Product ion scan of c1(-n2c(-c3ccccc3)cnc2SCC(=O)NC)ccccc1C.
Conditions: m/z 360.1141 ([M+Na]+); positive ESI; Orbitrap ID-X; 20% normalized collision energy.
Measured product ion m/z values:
[79.0208] 2
[257.1047] 14 [C16H14N2Na+]
[360.1138] 100 [C19H19N3NaOS+]
